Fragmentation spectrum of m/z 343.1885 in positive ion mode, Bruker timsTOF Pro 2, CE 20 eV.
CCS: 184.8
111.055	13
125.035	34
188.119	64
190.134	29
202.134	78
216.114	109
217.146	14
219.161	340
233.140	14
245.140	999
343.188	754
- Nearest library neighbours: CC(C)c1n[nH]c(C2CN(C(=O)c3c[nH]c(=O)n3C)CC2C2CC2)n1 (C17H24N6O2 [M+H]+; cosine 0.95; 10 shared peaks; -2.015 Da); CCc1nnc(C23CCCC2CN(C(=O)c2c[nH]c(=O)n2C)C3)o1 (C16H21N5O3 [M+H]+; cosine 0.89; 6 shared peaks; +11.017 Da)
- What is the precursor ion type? [M+H]+
- Neutral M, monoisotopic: 342.1804
- MolecularFormula: C17H22N6O2
- Molecular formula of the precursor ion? C17H23N6O2+
- Top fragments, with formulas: 245.140 C13H17N4O+, 219.161 C12H19N4+, 216.114 C12H14N3O+, 202.134 C12H16N3+, 188.119 C11H14N3+, 125.035 C5H5N2O2+
- Annotation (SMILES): Cn1c(C(=O)N2CC(c3nc(C4CC4)n[nH]3)C(C3CC3)C2)c[nH]c1=O
